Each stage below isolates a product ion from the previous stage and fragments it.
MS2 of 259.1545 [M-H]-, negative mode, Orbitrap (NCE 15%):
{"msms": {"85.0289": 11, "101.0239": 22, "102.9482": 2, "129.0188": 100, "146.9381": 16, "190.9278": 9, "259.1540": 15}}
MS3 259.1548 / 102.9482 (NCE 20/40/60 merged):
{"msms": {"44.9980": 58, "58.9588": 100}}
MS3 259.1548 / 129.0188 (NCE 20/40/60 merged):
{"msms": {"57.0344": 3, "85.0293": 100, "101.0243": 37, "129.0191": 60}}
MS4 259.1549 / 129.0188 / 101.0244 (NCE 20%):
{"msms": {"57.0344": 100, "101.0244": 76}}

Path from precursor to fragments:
C13H23O5-, minus C8H18O gives C5H5O4-, minus CO gives C4H5O3-
Question: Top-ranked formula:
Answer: C13H24O5
Question: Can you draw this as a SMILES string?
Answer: CCCCCCCCOC(=O)C(O)CCC(=O)O
